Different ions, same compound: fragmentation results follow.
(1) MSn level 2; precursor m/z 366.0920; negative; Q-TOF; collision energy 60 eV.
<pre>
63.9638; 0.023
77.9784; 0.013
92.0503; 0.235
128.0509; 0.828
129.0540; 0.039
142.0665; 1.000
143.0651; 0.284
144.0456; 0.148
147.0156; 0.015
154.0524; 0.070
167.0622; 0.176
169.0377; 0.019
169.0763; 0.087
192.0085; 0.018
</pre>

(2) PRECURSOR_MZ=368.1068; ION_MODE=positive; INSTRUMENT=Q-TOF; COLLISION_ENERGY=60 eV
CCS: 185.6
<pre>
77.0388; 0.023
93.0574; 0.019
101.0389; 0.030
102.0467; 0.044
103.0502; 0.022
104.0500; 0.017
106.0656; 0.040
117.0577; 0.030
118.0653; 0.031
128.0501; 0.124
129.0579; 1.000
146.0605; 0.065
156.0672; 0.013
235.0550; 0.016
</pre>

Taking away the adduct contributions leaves 367.0993 from 366.0920 as [M-H]-, 367.0995 from 368.1068 as [M+H]+.
- Give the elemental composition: C19H17N3O3S
- Note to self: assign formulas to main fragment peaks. from the [M+H]+ precursor, 146.0605 C9H8NO+; 129.0579 C9H7N+; 128.0501 C9H6N+; 106.0656 C7H8N+; 102.0467 C8H6+
- SMILES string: c12ccncc1cccc2S(=O)(=O)NC1CCN(c2ccccc2)C1=O
